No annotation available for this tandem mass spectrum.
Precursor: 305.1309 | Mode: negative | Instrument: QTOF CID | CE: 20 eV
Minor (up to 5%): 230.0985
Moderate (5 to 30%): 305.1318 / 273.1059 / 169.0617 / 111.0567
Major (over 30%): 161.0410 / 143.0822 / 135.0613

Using [M-H]-, the arithmetic 305.1309 + 1.0073 gives 306.1382 Da for M.
Q: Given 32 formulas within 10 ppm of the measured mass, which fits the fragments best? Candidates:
C8H21ClF2N6O2 -0.3 ppm, 66%
C7H21F2N6O3P +0.3 ppm, 88%
C16H19FN2O3 +0.7 ppm, 100%
C9H16F2N8O2 +5.7 ppm, 91%
The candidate C16H19FN2O3 wins on explained fragment intensity; error +0.7 ppm, RDBE 8.
Annotated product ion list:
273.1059 C15H14FN2O2-, loss of methanol (CH4O)
230.0985 C14H13FNO-, loss of C2H5NO2
169.0617 C7H9N2O3-, loss of C9H9F
161.0410 C10H6FO-, loss of C6H12N2O2
143.0822 C6H11N2O2-, loss of C10H7FO
135.0613 C9H8F-, loss of C7H10N2O3
111.0567 C5H7N2O-, loss of C11H11FO2
The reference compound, COC1CC(C(N)=O)N(C(=O)CC=Cc2ccc(F)cc2)C1, has the formula C16H19FN2O3.
